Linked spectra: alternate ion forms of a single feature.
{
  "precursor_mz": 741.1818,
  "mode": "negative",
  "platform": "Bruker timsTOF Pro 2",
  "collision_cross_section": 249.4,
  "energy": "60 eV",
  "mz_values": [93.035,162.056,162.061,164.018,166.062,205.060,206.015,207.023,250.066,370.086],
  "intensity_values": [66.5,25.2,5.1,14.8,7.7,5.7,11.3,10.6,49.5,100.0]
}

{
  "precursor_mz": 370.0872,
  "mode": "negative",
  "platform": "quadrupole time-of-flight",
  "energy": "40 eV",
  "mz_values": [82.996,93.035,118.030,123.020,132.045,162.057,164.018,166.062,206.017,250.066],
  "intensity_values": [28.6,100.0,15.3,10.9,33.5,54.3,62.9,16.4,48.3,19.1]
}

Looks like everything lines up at 371.0945 from 741.1818 as [2M-H]-; 371.0945 from 370.0872 as [M-H]- neutral.
Which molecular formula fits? C18H17N3O4S. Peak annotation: from the [2M-H]- precursor, 370.086 C18H16N3O4S-, 250.066 C11H12N3O2S-, 164.018 C8H6NOS-, 162.056 C9H8NO2-, 93.035 C6H5O-. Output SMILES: Cc1oc(-c2cccs2)nc1C(=O)NCCNC(=O)c1ccc(O)cc1.
